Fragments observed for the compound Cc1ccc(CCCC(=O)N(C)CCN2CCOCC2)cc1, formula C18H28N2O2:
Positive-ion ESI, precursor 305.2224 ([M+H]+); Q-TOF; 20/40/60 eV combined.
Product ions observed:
strong (>30%): 218.1546 [C14H20NO+]
medium (5-30%): 91.0543 [C7H7+] 105.0701 [C8H9+] 112.0760 [C6H10NO+] 119.0859 [C9H11+] 305.2226 [C18H29N2O2+]
weak (<5%): 117.0700 [C9H9+] 128.0623 [C10H8+] 143.0861 [C11H11+]
Ion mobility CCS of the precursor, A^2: 171.0
